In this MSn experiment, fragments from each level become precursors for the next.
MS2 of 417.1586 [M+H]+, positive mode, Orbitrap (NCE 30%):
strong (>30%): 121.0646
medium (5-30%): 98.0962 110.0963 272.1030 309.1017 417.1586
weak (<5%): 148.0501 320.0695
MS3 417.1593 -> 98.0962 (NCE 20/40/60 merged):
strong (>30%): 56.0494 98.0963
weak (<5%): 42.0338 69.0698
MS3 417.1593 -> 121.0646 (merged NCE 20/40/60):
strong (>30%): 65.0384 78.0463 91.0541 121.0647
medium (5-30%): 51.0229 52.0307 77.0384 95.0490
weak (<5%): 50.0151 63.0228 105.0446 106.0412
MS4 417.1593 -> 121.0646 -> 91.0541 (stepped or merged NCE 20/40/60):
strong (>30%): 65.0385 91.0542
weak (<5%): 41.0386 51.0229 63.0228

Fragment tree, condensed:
C20H25N4O4S+ -(C14H13N3O4S)-> C6H12N+
C20H25N4O4S+ -(C12H16N4O3S)-> C8H9O+ -(CH2O)-> C7H7+
{"formula": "C20H24N4O4S", "smiles": "COc1cccc(Cn2nc3ccc(S(=O)(=O)N4CCC(C)CC4)cn3c2=O)c1"}
